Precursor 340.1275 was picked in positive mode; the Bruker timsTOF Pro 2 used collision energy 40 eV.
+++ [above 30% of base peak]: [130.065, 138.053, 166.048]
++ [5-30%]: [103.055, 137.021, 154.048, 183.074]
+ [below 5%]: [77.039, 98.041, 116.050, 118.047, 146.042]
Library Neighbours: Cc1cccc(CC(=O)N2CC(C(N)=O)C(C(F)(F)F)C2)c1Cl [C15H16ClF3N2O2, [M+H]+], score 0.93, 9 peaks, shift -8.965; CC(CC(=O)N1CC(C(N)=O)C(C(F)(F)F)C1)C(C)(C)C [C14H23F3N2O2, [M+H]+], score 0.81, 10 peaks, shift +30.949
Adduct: [M+H]+
Candidate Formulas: C17H20F2NO2P (+0.7 ppm), C16H16F3N3O2 (+2.2 ppm), C13H17N5O6 (+6.9 ppm); 64 CHNOPSFCl formulas within 10 ppm
Formula: C16H16F3N3O2
Fragments: 183.074 C6H10F3N2O+; 166.048 C6H7F3NO+; 138.053 C5H7F3N+; 130.065 C9H8N+; 103.055 C8H7+
Groups: amide, nitrile, benzene ring, pyrrolidine, trifluoromethyl
Smiles: N#Cc1ccc(CCC(=O)N2CC(C(N)=O)C(C(F)(F)F)C2)cc1
